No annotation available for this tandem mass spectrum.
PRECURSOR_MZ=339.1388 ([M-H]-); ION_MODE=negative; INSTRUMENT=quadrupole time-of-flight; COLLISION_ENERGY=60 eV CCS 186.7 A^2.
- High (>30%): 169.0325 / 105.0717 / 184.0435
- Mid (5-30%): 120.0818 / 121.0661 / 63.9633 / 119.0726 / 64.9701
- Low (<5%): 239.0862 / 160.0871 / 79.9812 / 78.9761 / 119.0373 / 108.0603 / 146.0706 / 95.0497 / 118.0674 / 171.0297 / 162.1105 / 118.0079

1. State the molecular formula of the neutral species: C16H24N2O4S
2. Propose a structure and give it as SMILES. CCc1ccc(S(=O)(=O)N2CC(C(=O)O)CC(N(C)C)C2)cc1
3. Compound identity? 5-(dimethylamino)-1-(4-ethylbenzenesulfonyl)piperidine-3-carboxylic acid
